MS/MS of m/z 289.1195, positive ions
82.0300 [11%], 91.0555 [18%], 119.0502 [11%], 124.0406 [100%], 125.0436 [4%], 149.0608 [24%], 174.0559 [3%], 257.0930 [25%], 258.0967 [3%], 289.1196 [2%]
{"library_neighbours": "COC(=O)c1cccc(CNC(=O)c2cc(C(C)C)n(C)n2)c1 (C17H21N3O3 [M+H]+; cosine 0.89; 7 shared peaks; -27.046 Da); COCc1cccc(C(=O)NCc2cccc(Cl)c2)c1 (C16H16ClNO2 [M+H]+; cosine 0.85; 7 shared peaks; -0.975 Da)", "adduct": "[M+H]+", "neutral_mass": "288.1110", "formula": "C15H16N2O4", "neutral_losses": "CH4O (methanol) to 257.0930", "smiles": "COC(=O)c1ccccc1CNC(=O)c1nc(C)oc1C", "name": "methyl 2-{[(2,5-dimethyl-1,3-oxazol-4-yl)formamido]methyl}benzoate", "instrument": "Bruker timsTOF Pro 2", "collision_energy": "stepped 20/40/60 eV"}
